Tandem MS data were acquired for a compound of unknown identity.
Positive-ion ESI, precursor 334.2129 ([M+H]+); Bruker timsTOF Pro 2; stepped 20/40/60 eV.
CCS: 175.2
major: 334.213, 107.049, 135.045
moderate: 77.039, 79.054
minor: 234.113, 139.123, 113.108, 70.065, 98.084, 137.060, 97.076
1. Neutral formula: C18H27N3O3
2. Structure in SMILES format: CN1CCN(CC2CN(C(=O)c3ccoc3C3CC3)CCO2)CC1
